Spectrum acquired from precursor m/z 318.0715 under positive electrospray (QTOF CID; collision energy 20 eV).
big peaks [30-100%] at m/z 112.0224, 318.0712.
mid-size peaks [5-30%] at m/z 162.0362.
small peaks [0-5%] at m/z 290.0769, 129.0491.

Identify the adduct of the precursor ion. [M+H]+. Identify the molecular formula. C15H12FN3O2S. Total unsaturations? 11. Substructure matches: amide; benzene ring; thiazole; aryl fluoride. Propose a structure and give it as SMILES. Cc1csc(CNC(=O)c2cc(-c3cccc(F)c3)no2)n1.
